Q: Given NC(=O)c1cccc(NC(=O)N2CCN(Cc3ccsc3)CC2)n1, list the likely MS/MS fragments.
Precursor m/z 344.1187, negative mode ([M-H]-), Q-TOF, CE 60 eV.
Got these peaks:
91.030 100 C5H3N2-
93.045 33 C5H5N2-
119.024 16 C6H3N2O-
119.038 7
139.045 6 C7H9NS-
162.031 6 C7H4N3O2-
203.129 6 C11H15N4-
CCS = 191.8
